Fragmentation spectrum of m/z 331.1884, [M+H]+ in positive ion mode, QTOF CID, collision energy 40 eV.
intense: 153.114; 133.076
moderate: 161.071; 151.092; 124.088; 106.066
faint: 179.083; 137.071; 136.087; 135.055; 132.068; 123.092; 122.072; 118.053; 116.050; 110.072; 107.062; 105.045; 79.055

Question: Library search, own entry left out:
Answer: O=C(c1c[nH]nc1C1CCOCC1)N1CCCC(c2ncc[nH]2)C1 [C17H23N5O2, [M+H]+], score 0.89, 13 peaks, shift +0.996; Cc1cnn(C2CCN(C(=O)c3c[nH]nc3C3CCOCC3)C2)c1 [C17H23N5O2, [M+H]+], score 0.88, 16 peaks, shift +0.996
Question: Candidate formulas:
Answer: C16H22N6O2 (+2.1 ppm), C11H23ClN10 (+4.7 ppm), C18H28F2OS (-5.4 ppm), C12H28ClFN4O3 (-6.9 ppm), C9H27FN8S2 (+8.2 ppm); 37 CHNOPSFCl formulas within 10 ppm
Question: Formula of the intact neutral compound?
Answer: C16H22N6O2
Question: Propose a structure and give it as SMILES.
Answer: Cc1nc(C2CCN(C(=O)c3c[nH]nc3C3CCOCC3)C2)n[nH]1
